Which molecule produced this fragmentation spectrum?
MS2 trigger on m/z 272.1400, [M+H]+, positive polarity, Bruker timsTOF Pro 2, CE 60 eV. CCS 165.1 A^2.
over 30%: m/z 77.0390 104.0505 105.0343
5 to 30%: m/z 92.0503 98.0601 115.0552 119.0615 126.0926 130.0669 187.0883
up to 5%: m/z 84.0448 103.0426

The [M+H]+ assignment implies a neutral mass of 272.1400 - 1.0073 = 271.1327 Da.
Formula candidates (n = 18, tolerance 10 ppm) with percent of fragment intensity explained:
C12H18FN3O3 -1.8 ppm, 83%
C15H17N3O2 +2.4 ppm, 89%
C13H22NO3P -3.7 ppm, 74%
C8H14FN9O +8.1 ppm, 89%
Tied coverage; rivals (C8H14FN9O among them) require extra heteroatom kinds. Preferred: C15H17N3O2, +2.4 ppm, RDBE 9.
Fragment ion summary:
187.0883 C11H11N2O+, loss of C4H7NO
119.0615 C7H7N2+, loss of C8H11NO2
98.0601 C5H8NO+, loss of C10H10N2O
92.0503 C6H6N+, loss of C9H12N2O2
77.0390 C6H5+, loss of C9H13N3O2; phenyl
Fragment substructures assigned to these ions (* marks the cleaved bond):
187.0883 *CCCc1nnc(-c2ccccc2)o1
98.0601 *CC(=O)N1CCC1
77.0390 *c1ccccc1
Assigned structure O=C(CCCc1nnc(-c2ccccc2)o1)N1CCC1; molecular formula C15H17N3O2.
